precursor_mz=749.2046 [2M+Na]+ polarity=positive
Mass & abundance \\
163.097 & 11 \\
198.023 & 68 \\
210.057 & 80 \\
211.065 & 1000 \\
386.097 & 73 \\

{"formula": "C17H21N3O2S2", "fragments": "210.057 C8H13NNaO2S+", "rdbe": "9", "groups": "amide; benzene ring", "smiles": "C1CCCC(NC(=O)CS(=O)Cc2nnc(-c3ccccc3)s2)C1", "instrument": "Bruker timsTOF Pro 2", "collision_energy": "60 eV", "ccs": "274.5"}
